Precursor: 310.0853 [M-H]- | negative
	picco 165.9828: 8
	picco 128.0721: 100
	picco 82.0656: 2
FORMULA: C15H18ClNO4
FRAGMENTS: 165.9828 C8H3ClO2-; 128.0721 C6H10NO2-
SMILES: C(=O)(O)C1CCCCN1C(=O)Cc1cc(Cl)ccc1OC
INSTRUMENT: Bruker timsTOF Pro 2
COLLISION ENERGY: 60 eV
CCS: 182.3
